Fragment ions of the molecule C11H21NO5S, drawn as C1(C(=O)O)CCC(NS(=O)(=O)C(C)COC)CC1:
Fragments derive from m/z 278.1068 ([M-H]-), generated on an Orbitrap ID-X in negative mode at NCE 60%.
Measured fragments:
medium, 5 to 30%:
61.970 [NOS-],64.970 [HO2S-],78.973 [HNO2S-],124.076 [C7H10NO-],152.038 [C4H10NO3S-]
tall, over 30%:
63.962 [O2S-],79.981 [H2NO2S-],142.087 [C7H12NO2-]
